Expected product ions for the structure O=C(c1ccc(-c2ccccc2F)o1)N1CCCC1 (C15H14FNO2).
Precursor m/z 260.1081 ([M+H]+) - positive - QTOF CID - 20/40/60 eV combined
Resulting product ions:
260.109,68 C15H15FNO2+
189.035,58 C11H6FO2+
133.045,100 C9H6F+
107.030,4
98.060,5 C5H8NO+
83.029,3
Ion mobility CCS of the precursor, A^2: 155.8
